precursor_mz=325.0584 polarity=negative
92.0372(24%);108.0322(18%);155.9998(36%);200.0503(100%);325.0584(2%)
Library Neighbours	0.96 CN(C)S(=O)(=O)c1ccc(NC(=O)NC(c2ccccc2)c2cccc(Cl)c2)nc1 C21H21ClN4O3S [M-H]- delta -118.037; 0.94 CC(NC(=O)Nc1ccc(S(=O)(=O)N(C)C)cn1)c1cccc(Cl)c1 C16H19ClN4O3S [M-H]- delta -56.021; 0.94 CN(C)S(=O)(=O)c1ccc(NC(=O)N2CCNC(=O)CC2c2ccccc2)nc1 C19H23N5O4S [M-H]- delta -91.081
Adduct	[M-H]-
Neutral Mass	326.0660
Formula	C10H13F3N4O3S
Smiles	CN(C)S(=O)(=O)c1ccc(NC(=O)NCC(F)(F)F)nc1
Instrument	Bruker timsTOF Pro 2
Collision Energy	stepped 20/40/60 eV
Ccs	181.6
